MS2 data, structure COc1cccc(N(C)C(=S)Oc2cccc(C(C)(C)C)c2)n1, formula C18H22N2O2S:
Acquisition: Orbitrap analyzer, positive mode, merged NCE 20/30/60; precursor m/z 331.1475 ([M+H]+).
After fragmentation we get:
intense (above 30% of base peak): 105.0697 [C8H9+] 126.0548 165.0660 181.0432 [C8H9N2OS+] 190.1228
moderate (5-30%): 57.0698 [C4H9+] 91.0540 93.0207 [C5H3NO+] 108.0443 [C6H6NO+] 151.1118 [C10H15O+] 161.1075 331.1472 [C18H23N2O2S+]
